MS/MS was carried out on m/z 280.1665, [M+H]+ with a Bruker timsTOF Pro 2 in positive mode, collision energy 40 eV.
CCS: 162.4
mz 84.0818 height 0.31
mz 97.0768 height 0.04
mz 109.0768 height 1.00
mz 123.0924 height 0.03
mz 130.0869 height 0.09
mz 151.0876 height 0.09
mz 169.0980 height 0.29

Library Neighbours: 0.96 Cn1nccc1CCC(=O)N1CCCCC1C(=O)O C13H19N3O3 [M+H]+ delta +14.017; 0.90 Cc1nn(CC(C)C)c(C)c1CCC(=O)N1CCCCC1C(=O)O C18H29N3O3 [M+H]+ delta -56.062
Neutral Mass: 279.1583
Formula: C14H21N3O3
Fragments: 130.0869 C6H12NO2+, 109.0768 C6H9N2+, 84.0818 C5H10N+
Diagnostic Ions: 84.0818 = tetrahydropyridinium (piperidine type)
Smiles: Cc1nn(C)cc1CCC(=O)N1CCCCC1C(=O)O
